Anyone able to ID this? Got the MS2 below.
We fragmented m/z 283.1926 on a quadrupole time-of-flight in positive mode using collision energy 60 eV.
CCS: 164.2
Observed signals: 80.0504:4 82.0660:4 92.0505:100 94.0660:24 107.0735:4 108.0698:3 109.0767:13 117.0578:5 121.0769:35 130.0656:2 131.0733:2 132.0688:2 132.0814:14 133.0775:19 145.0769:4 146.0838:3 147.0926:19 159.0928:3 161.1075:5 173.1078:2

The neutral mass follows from [M+H]+ as 283.1926 - 1.0073 = 282.1853 Da.
Q: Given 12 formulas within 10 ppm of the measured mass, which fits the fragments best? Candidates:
C14H23FN4O -0.9 ppm, 96%
C17H22N4 +3.1 ppm, 99%
C16H27ClN2 -3.4 ppm, 69%
C7H20F2N10 +4.5 ppm, 26%
C14H26N4S -8.8 ppm, 95%
Result: C17H22N4 (+3.1 ppm, RDBE 9). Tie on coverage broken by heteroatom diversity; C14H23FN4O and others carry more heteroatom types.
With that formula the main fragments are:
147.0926 C9H11N2+, loss of C8H12N2
133.0775 C8H9N2+, loss of C9H14N2
121.0769 C7H9N2+, loss of C10H14N2
94.0660 C6H8N+, loss of C11H15N3
92.0505 C6H6N+, loss of C11H17N3
What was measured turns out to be Cc1ccnc(NCC2CCN(Cc3cccnc3)C2)c1, i.e. C17H22N4.
